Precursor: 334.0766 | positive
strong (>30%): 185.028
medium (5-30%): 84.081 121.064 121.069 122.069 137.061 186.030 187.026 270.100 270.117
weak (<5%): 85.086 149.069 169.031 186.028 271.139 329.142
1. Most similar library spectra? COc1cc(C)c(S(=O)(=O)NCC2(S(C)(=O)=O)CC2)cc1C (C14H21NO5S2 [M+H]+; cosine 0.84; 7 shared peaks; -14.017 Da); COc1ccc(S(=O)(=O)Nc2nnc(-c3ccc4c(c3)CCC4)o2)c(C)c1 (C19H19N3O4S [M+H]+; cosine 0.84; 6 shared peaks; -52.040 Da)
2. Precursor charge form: [M+H]+
3. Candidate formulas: C14H18ClFNO3P (-1.1 ppm), C15H16N3O2PS (-2.3 ppm), C13H19NO5S2 (-3.4 ppm), C13H17Cl2F4N (+5.7 ppm), C13H14ClF6N (-7.7 ppm); 79 CHNOPSFCl formulas within 10 ppm
4. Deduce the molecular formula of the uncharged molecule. C13H19NO5S2
5. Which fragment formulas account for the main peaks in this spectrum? 270.117 C13H20NO3S+, 185.028 C8H9O3S+, 121.064 C8H9O+
6. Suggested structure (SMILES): COc1ccc(S(=O)(=O)NC2CS(=O)(=O)C2(C)C)c(C)c1
7. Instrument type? Bruker timsTOF Pro 2
8. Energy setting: 20 eV
